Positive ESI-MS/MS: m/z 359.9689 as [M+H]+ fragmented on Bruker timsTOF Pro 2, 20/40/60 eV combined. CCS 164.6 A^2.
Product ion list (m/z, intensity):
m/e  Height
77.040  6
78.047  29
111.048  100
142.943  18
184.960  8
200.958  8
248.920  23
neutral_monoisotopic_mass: 358.9627. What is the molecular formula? C13H11BrFNO3S. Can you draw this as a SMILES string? COc1cc(S(=O)(=O)Nc2ccc(F)cc2)ccc1Br.
